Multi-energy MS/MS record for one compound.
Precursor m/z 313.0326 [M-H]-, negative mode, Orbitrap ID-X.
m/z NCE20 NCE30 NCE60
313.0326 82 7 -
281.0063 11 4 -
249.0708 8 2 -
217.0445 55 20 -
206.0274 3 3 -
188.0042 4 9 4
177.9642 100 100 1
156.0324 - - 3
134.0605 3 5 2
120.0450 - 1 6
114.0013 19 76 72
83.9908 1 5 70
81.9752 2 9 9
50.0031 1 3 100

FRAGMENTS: 281.0063 C11H9N2O3S2-; 177.9642 C4H4NO3S2-; 114.0013 C4H4NOS-; 83.9908 C3H2NS-
FORMULA: C12H14N2O4S2
SMILES: CCN(c1cccc(O)c1)S(=O)(=O)c1csnc1OC
